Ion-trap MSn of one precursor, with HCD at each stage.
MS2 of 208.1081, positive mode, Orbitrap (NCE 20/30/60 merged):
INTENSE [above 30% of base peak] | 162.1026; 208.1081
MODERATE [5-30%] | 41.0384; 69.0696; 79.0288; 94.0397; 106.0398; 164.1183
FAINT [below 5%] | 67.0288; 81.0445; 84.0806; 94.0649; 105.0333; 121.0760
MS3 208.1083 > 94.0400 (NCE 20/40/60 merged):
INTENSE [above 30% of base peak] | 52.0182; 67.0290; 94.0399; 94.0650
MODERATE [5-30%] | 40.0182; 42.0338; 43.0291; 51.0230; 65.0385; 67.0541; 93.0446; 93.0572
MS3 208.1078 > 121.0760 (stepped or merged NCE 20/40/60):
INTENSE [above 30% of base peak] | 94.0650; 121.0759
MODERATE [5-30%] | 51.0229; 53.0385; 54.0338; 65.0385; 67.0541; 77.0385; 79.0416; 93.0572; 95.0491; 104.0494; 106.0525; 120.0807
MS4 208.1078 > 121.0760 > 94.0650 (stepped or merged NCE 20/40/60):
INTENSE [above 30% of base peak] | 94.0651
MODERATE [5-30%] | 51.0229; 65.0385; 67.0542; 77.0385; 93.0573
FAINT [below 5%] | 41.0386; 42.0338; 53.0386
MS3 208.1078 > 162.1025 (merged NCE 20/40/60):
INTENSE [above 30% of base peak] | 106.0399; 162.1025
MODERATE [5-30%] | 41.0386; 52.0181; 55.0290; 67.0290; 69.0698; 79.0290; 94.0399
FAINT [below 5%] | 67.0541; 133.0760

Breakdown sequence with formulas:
C10H14N3O2+ -(C6H10O2)-> C4H4N3+
C10H14N3O2+ -(CH2O2)-> C9H12N3+
Question: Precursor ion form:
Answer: [M+H]+
Question: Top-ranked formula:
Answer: C10H13N3O2
Question: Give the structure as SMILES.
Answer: O=C(O)c1ccnc(N2CCCCC2)n1
Question: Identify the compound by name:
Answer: 2-(piperidin-1-yl)pyrimidine-4-carboxylic acid
